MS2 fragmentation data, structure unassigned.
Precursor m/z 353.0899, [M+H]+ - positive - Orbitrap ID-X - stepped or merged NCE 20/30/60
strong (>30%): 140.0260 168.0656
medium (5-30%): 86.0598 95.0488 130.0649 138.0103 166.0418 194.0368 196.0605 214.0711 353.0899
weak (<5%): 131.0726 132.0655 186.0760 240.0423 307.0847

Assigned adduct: [M+H]+. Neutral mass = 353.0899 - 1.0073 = 352.0826 Da.
60 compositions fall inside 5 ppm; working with C16H17ClN2O5 (+0.1 ppm; RDBE 9).
Assign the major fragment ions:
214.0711 C9H12NO5+, loss of C7H6ClN
196.0605 C9H10NO4+, loss of C7H8ClNO
194.0368 C10H9ClNO+, loss of C6H9NO4
168.0656 C8H10NO3+, loss of C8H8ClNO2
140.0260 C7H7ClN+, loss of C9H11NO5
Identified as O=C(NC1(C(=O)O)CCOC1)C1CC(=O)N(c2ccccc2Cl)C1 (molecular formula C16H17ClN2O5).
